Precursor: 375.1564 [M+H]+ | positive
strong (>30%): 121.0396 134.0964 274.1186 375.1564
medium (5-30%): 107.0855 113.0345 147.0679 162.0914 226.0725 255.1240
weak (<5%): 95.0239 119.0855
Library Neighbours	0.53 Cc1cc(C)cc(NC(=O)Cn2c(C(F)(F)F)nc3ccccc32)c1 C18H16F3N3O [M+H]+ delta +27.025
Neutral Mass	374.1491
Formula	C20H18N6O2
Precursor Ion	C20H19N6O2+
Fragments	162.0914 C10H12NO+, 147.0679 C9H9NO+, 134.0964 C9H12N+
Rdbe	15
Class	Benzene and substituted derivatives / Anilides
Smiles	Cc1ccc(C)c(NC(=O)Cn2cnc(-c3noc(-c4ccncc4)n3)c2)c1
Instrument	Orbitrap ID-X
Collision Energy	merged NCE 20/45/60
